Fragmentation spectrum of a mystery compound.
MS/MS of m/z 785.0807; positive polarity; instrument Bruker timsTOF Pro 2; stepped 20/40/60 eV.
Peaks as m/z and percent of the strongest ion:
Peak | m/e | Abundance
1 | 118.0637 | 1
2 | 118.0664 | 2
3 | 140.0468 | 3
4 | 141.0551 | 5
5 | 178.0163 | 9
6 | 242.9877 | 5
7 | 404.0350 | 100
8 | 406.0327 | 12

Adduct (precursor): [2M+Na]+
What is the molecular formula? C15H15N3O5S2
Translate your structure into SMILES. CC(=O)Nc1nc(C)c(S(=O)(=O)N2c3ccccc3CC2C(=O)O)s1
